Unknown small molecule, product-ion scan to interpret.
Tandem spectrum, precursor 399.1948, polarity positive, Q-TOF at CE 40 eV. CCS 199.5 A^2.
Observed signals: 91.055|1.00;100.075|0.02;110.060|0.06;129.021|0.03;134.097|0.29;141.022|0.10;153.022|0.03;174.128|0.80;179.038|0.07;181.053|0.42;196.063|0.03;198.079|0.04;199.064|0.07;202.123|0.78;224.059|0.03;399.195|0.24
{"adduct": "[M+H]+", "neutral_mass": "398.1873", "precursor_ion": "C22H28ClN4O+", "fragments": "202.123 C13H16NO+; 174.128 C12H16N+; 91.055 C7H7+", "diagnostic_ions": "91.055 = benzyl/tropylium", "formula": "C22H27ClN4O", "rdbe": "11", "groups": "amide, tertiary amine, aniline nitrogen, benzene ring, pyridine, piperidine, pyrrolidine", "smiles": "O=C(NC1CCN(c2ncccc2Cl)C1)C1CCCN(Cc2ccccc2)C1"}
